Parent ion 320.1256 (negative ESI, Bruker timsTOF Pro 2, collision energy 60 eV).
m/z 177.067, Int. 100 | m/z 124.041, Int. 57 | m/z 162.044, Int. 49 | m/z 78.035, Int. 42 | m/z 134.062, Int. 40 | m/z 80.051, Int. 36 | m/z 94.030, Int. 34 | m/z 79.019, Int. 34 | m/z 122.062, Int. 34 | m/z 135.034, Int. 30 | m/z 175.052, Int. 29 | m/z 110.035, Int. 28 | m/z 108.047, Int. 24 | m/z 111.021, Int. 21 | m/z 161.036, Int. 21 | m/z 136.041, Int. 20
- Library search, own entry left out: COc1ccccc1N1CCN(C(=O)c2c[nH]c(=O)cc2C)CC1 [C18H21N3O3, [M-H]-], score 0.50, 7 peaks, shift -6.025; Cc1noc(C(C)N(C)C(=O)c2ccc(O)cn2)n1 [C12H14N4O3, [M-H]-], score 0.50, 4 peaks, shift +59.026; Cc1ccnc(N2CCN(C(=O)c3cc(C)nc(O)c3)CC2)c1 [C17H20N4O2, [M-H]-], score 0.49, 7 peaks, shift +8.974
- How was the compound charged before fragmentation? [M-H]-
- Formula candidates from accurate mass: C15H19N3O5 (+1.3 ppm), C10H22F3N3O3S (-1.6 ppm), C15H19F4NO2 (-7.2 ppm); 40 CHNOPSFCl formulas within 10 ppm
- Formula: C15H19N3O5
- Rings/DBs: 8
- Give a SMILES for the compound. Cc1cc(C(=O)NC(C)c2nc(C(C)(C)C)no2)oc1C(=O)O
- Identify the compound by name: 5-{[1-(3-tert-butyl-1,2,4-oxadiazol-5-yl)ethyl]carbamoyl}-3-methylfuran-2-carboxylic acid
